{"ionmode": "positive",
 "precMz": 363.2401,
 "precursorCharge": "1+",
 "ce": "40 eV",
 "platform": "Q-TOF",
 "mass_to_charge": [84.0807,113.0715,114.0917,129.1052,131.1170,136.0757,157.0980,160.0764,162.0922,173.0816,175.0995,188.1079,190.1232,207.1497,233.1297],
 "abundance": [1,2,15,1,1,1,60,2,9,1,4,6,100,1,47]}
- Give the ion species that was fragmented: [M+H]+
- Neutral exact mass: 362.2318
- What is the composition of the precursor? C19H31N4O3+
- Annotate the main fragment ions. 233.1297 C13H17N2O2+; 190.1232 C12H16NO+; 188.1079 C12H14NO+; 175.0995 C9H11N4+; 162.0922 C10H12NO+; 157.0980 C7H13N2O2+; 114.0917 C6H12NO+
- Name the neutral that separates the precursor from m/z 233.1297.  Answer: C6H14N2O
- Determine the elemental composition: C19H30N4O3
- Ring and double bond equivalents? 7
- SMILES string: c1cc(OC)cc(N2CCCC(NC(=O)NCCN3CCOCC3)C2)c1
